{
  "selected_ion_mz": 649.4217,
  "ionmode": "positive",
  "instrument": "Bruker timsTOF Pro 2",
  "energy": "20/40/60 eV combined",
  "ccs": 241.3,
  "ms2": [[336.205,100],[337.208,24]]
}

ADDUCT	[2M+Na]+
NEUTRAL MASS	313.2154
FORMULA	C19H27N3O
PRECURSOR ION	C38H54N6NaO2+
FRAGMENTS	336.205 C19H27N3NaO+
